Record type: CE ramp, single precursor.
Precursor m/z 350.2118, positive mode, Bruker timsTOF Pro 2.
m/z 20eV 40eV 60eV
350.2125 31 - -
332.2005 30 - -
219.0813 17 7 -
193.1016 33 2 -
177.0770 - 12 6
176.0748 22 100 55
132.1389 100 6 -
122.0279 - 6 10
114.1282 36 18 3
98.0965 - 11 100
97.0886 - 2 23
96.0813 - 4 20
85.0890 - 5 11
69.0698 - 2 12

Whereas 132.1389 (C7H18NO+) is the most intense fragment under gentle conditions, 98.0965 (C6H12N+) prevails under harsh ones.
ADDUCT: [M+H]+
FORMULA: C15H31N3O4S
SMILES: CCC(CC)C(O)CNC(=O)NCC1CCN(S(C)(=O)=O)CC1
